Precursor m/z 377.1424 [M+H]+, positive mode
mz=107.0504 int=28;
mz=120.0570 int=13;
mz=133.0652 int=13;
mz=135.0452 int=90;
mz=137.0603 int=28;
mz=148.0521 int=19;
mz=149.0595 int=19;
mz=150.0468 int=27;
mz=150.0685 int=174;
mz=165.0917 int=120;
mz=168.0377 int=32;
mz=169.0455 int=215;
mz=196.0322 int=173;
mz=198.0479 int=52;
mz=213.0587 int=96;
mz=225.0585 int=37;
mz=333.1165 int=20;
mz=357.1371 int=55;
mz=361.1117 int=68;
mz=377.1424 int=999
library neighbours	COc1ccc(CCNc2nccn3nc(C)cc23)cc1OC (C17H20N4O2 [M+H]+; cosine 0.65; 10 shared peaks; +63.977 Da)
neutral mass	376.1347
formula	C18H18F2N4O3
smiles	COc1ccc(CCNC(=O)c2ccc3nnc(C(F)F)n3c2)cc1OC
instrument	Bruker timsTOF Pro 2
collision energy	20/40/60 eV combined
ccs	178.6
